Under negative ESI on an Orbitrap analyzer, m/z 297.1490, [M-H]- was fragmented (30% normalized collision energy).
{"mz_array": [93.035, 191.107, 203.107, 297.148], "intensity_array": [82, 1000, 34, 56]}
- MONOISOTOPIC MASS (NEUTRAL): 298.1569
- What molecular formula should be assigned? C19H22O3
- Assign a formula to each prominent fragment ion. 203.107 C13H15O2-; 191.107 C12H15O2-; 93.035 C6H5O-
- Compound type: Phenylpropanoids and polyketides > Diarylheptanoids > Linear diarylheptanoids
- Biosynthetic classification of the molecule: Shikimates and Phenylpropanoids / Diarylheptanoids / Linear diarylheptanoids
- 2D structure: O=C(CCCCc1ccc(O)cc1)CCc1ccc(O)cc1
- Known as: Acerogenin G
- Isolated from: Parthenocissus tricuspidata, Curcuma kwangsiensis and 1 more
